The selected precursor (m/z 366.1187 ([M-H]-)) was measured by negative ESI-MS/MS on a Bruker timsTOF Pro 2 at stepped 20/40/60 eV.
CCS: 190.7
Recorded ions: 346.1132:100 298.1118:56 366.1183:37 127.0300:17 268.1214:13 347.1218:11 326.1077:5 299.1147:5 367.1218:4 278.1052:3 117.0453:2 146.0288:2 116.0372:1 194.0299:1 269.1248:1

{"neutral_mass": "367.1256", "neutral_losses": "FH (hydrogen fluoride) to 346.1132", "formula": "C16H16F3N5O2", "rdbe": "10", "groups": "amide; benzene ring; imidazole; pyrazole; trifluoromethyl", "smiles": "CC(NC(=O)c1ccc2c(c1)[nH]c(=O)n2CC(F)(F)F)c1cnn(C)c1"}
